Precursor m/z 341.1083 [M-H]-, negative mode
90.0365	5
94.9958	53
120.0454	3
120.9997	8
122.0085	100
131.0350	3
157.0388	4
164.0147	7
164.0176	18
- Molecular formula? C17H18N4O2S
- Which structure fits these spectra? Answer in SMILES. Cc1cn2c(n1)CCC(NC(=O)c1ccc3c(c1)NC(=O)CS3)C2
- Instrument: Bruker timsTOF Pro 2
- CE: 60 eV
- Collision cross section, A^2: 196.9
